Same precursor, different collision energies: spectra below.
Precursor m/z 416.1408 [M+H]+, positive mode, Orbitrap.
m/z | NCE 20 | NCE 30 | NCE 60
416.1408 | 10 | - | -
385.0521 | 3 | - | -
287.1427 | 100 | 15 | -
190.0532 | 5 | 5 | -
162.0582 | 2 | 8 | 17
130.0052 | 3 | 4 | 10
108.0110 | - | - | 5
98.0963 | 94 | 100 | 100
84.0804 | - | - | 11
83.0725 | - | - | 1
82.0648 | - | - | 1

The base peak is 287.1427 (C13H23N2O3S+) when the collision energy is low and 98.0963 (C6H12N+) when it is high.
Question: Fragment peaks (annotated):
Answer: 287.1427 C13H23N2O3S+; 162.0582 C6H12NO2S+; 98.0963 C6H12N+; 84.0804 C5H10N+
Question: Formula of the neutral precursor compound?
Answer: C18H26ClN3O4S
Question: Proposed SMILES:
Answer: CS(=O)(=O)N1CCC(C(=O)N2CCC(COc3ccncc3Cl)CC2)CC1
Question: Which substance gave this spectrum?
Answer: 3-chloro-4-{[1-(1-methanesulfonylpiperidine-4-carbonyl)piperidin-4-yl]methoxy}pyridine
